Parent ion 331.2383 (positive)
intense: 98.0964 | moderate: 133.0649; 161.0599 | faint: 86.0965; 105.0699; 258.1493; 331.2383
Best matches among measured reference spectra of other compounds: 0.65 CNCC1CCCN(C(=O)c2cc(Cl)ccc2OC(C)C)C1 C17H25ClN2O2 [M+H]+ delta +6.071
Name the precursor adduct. [M+H]+
Best-fit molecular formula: C20H30N2O2
Which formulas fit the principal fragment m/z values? 258.1493 C16H20NO2+; 161.0599 C10H9O2+; 133.0649 C9H9O+; 98.0964 C6H12N+
Identify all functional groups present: amide; phenol; tertiary amine; benzene ring; piperidine
Substance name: rac-3-[(1R,2R)-2-{4-[(diethylamino)methyl]piperidine-1-carbonyl}cyclopropyl]phenol
Structural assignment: CCN(CC)CC1CCN(C(=O)C2CC2c2cccc(O)c2)CC1
Instrument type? Orbitrap ID-X
Collision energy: NCE 30%
